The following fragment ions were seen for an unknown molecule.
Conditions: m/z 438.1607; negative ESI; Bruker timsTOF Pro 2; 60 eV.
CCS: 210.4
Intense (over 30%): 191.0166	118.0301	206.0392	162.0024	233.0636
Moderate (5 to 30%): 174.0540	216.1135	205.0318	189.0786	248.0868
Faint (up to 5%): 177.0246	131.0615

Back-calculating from [M-H]-, 438.1607 + 1.0073 yields a neutral mass of 439.1680 Da.
Of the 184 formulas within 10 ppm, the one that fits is C22H25N5O3S (+0.4 ppm, RDBE 13).
Candidate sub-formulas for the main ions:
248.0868 C12H14N3OS-, loss of C10H10N2O2
206.0392 C9H8N3OS-, loss of C13H16N2O2
177.0246 C7H5N4S-, loss of C15H19NO3
131.0615 C8H7N2-, loss of C14H17N3O3S
Observed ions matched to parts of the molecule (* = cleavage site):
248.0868 *Sc1nnc(-c2ccc(OC)cc2)n1C(C)C
206.0392 *Sc1nnc(-c2ccc(OC)cc2)n1*
Pretty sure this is 1-benzyl-3-(2-{[5-(4-methoxyphenyl)-4-(propan-2-yl)-4H-1,2,4-triazol-3-yl]sulfanyl}acetyl)urea, C22H25N5O3S, SMILES COc1ccc(-c2nnc(SCC(=O)NC(=O)NCc3ccccc3)n2C(C)C)cc1.
